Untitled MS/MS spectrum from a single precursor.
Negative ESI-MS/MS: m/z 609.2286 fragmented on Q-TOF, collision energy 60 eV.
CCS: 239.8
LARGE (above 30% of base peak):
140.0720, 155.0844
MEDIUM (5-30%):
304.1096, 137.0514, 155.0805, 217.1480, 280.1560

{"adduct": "[2M-H]-", "neutral_mass": "305.1176", "precursor_ion": "C30H31F2N6O6-", "fragments": "140.0720 C7H10NO2-; 137.0514 C7H6FN2-", "formula": "C15H16FN3O3", "rdbe": "9", "groups": "carboxylic acid; tertiary amine; benzene ring; piperidine; aryl fluoride", "smiles": "O=C(O)C1CCCN(Cc2nc(-c3ccc(F)cc3)no2)C1"}
